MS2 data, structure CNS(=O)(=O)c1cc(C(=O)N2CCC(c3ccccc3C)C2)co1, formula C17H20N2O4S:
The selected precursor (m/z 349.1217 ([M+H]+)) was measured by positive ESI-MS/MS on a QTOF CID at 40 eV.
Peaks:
**Abundant** 188.0019
**Less abundant** 145.1018 105.0707 130.0778 83.0133 117.0705
**Low abundance** 189.9979 96.0446 143.0858 95.0129 160.1130 91.0550
